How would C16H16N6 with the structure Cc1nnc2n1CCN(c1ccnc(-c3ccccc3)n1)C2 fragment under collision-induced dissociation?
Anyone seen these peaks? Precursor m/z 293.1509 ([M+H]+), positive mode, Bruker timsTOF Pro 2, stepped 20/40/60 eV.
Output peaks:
293.151:100.0; 198.103:41.6; 155.061:15.2; 196.088:13.5; 104.050:10.2; 95.060:5.0; 96.056:5.0; 265.145:4.3
Collision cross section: 175.0
